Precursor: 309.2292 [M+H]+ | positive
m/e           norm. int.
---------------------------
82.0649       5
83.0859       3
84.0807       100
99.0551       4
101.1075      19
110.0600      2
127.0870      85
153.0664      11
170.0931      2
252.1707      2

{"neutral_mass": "308.2212", "formula": "C16H28N4O2", "diagnostic_ions": "84.0807 = tetrahydropyridinium (piperidine type)", "smiles": "C=CCNC(=O)NC1CCN(C(=O)NC2CCCCC2)CC1", "name": "N-cyclohexyl-4-{[(prop-2-en-1-yl)carbamoyl]amino}piperidine-1-carboxamide", "instrument": "Bruker timsTOF Pro 2", "collision_energy": "40 eV", "ccs": "179.0"}
